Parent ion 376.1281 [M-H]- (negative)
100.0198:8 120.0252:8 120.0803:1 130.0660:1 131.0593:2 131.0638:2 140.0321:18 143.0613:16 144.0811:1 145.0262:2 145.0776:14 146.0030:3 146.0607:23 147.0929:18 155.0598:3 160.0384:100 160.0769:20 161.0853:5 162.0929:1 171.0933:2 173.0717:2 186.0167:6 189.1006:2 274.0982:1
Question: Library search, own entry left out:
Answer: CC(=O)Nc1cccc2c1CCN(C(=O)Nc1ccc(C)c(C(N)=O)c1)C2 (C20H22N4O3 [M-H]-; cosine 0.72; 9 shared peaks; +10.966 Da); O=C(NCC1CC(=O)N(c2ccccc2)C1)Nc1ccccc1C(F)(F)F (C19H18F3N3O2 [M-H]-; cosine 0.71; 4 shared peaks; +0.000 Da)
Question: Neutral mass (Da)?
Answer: 377.1351
Question: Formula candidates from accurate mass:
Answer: C19H18F3N3O2 (+0.7 ppm), C13H24Cl2F3N5 (-1.9 ppm), C17H20FN5O2S (+8.5 ppm), C14H16F5N7 (-8.9 ppm); 101 CHNOPSFCl formulas within 10 ppm
Question: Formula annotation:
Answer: C19H18F3N3O2
Question: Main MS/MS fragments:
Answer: 160.0769 C10H10NO-; 160.0384 C7H5F3N-; 147.0929 C9H11N2-; 146.0607 C9H8NO-; 140.0321 C7H4F2N-
Question: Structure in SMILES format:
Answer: c1cc(NC(=O)N2CCc3c(cccc3NC(C)=O)C2)ccc1C(F)(F)F
Question: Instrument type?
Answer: Bruker timsTOF Pro 2
Question: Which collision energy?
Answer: 60 eV
Question: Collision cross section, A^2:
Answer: 193.2
